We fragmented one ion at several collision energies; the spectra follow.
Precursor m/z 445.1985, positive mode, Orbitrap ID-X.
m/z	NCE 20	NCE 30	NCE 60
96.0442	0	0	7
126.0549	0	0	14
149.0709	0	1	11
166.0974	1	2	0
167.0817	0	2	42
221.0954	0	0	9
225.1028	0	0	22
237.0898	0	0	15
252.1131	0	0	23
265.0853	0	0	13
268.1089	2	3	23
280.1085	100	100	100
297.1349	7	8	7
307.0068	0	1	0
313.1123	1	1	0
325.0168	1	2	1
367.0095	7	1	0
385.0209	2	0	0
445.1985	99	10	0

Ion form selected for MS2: [M+H]+
Top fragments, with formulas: 280.1085 C16H14N3O2+; 268.1089 C15H14N3O2+; 252.1131 C15H14N3O+; 149.0709 C8H9N2O+
Determine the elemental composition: C24H24N6O3
Compound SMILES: COc1ccc(-c2cc3nc4c(c(=O)n3[nH]2)CN(C(=O)c2n[nH]c3c2CCCC3)CC4)cc1
